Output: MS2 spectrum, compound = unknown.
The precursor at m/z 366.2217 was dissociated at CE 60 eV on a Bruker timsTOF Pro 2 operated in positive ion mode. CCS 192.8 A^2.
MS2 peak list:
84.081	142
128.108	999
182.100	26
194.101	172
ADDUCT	[M+H]+
FORMULA	C19H31N3O2S
SMILES	C1COCCN1C(C)(C)C(=O)NCCc1nc(C2CCCCC2)cs1
